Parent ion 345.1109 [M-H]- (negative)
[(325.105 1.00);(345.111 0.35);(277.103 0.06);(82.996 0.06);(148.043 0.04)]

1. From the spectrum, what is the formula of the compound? C15H23FN2O2S2
2. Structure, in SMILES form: CSCCC(O)C(=O)NCC1CC(F)CN1Cc1cccs1
3. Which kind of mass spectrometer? Bruker timsTOF Pro 2
4. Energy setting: stepped 20/40/60 eV
5. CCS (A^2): 182.5
